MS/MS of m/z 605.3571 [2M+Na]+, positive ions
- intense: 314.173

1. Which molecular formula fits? C17H25NO3
2. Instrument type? Bruker timsTOF Pro 2
3. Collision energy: 40 eV
4. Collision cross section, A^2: 257.8
